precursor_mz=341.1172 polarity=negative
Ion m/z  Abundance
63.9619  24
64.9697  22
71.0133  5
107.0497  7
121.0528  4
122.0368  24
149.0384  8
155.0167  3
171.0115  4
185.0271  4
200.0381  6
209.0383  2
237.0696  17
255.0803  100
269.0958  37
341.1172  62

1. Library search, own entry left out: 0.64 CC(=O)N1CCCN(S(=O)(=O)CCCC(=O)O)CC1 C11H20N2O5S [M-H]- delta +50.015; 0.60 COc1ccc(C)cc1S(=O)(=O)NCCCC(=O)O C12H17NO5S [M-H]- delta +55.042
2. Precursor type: [M-H]-
3. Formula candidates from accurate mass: C15H22N2O5S (-1.4 ppm), C13H19ClF4N4 (+3.0 ppm), C21H17F3O (+3.9 ppm); 36 CHNOPSFCl formulas within 5 ppm
4. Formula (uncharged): C15H22N2O5S
5. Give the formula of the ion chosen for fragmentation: C15H21N2O5S-
6. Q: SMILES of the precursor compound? c1c(C)ccc(OC)c1S(=O)(=O)N1CCN(CCC(=O)O)CC1
7. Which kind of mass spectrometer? Orbitrap ID-X
8. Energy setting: merged NCE 20/30/60
